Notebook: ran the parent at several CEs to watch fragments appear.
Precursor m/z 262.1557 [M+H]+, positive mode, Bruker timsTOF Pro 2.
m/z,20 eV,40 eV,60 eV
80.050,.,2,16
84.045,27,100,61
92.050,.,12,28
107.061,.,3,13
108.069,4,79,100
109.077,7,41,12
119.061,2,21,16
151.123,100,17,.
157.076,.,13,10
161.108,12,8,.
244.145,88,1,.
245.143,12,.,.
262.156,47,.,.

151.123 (C9H15N2+) is most intense at low collision energy but is overtaken by 108.069 (C6H8N2+) at high collision energy.
{"fragments": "244.145 C14H18N3O+; 161.108 C10H13N2+; 157.076 C10H9N2+; 151.123 C9H15N2+; 119.061 C7H7N2+; 109.077 C6H9N2+; 108.069 C6H8N2+; 107.061 C6H7N2+", "formula": "C14H19N3O2", "smiles": "CCCNc1ccccc1NC(=O)C1CCC(=O)N1"}
